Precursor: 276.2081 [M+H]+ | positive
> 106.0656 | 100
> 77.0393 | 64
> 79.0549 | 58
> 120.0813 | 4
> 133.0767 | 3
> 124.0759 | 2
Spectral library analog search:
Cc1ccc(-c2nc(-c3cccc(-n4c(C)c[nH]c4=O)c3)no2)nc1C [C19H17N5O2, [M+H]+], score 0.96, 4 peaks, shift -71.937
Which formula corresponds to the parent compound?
C16H25N3O
Identify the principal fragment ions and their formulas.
133.0767 C8H9N2+, 106.0656 C7H8N+, 79.0549 C6H7+, 77.0393 C6H5+
What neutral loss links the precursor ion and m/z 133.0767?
C8H17NO
Enter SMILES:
Cc1ccc(C(=O)N2CCCCC2CN(C)C)nc1C
Instrument:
Bruker timsTOF Pro 2
Which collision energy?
60 eV
CCS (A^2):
168.5
